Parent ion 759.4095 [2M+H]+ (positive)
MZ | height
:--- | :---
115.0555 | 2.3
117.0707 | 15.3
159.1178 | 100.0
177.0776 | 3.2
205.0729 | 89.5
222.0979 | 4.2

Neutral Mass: 379.2008
Formula: C21H25N5O2
Fragments: 222.0979 C9H12N5O2+; 205.0729 C9H9N4O2+; 177.0776 C8H9N4O+; 159.1178 C12H15+; 117.0707 C9H9+
Groups: amide; benzene ring; pyrazole; pyrimidine
Smiles: Cn1ncc2c(=O)[nH]c(CCC(=O)NC3CCC(C)(C)c4ccccc43)nc21
Instrument: Bruker timsTOF Pro 2
Collision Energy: 60 eV
Ccs: 275.4
